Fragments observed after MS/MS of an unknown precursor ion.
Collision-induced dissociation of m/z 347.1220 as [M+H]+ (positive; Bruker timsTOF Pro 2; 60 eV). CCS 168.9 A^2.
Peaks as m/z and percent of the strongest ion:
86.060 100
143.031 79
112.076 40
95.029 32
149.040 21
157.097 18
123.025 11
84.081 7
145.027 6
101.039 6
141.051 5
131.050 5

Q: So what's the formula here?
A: C15H17F3N2O4
Q: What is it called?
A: 4-{2-[2-(trifluoromethyl)phenoxy]propanoyl}morpholine-2-carboxamide
Q: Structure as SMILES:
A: CC(Oc1ccccc1C(F)(F)F)C(=O)N1CCOC(C(N)=O)C1
